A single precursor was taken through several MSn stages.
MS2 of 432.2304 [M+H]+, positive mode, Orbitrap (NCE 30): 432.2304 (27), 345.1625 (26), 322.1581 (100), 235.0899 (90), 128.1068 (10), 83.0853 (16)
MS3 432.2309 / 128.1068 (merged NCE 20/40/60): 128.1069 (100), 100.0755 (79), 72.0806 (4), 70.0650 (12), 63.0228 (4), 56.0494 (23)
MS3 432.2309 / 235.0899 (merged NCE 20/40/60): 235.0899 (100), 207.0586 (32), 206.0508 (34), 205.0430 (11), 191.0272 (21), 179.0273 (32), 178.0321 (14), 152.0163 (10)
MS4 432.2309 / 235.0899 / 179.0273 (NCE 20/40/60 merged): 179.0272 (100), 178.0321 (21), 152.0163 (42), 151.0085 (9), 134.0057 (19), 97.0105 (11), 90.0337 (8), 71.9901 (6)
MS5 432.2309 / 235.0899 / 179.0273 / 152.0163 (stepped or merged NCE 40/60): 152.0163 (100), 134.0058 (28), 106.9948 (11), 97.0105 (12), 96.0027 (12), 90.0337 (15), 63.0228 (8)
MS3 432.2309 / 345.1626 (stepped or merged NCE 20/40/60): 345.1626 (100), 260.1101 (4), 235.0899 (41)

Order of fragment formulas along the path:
C23H34N3O3S+, minus C16H20N2O2S gives C7H14NO+
C23H34N3O3S+, minus C11H19NO2 gives C12H15N2OS+, minus C4H8 gives C8H7N2OS+, minus CHN gives C7H6NOS+
C23H34N3O3S+, minus C4H9NO gives C19H25N2O2S+
formula	C23H33N3O3S
smiles	CCOc1cccc2sc(N(CCCN3CCOCC3)C(=O)C3CCCCC3)nc12
